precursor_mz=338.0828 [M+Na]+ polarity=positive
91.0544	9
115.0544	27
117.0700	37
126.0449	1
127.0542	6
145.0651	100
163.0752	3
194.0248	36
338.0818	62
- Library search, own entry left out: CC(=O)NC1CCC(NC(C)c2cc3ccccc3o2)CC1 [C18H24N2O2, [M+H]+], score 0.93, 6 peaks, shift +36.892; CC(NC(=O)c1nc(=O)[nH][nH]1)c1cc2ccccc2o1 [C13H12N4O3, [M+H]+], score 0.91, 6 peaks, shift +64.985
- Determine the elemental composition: C17H17NO3S
- Main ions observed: 194.0248 C7H9NNaO2S+; 145.0651 C10H9O+; 117.0700 C9H9+; 115.0544 C9H7+; 91.0544 C7H7+
- What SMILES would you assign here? c1cccc(CS(=O)(=O)NC(C)c2cc3ccccc3o2)c1
- Which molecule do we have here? N-[1-(1-benzofuran-2-yl)ethyl]-1-phenylmethanesulfonamide
- Which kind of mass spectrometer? Bruker timsTOF Pro 2
- Energy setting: stepped 20/40/60 eV
- CCS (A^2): 176.0
